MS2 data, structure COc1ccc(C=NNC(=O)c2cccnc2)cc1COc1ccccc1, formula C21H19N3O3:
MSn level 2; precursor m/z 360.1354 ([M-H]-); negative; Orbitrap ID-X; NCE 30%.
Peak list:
* 93.034;100
* 252.077;35
* 238.097;22
* 251.069;12
* 224.071;10
* 360.134;8
* 266.092;8
* 121.040;3
* 267.100;3
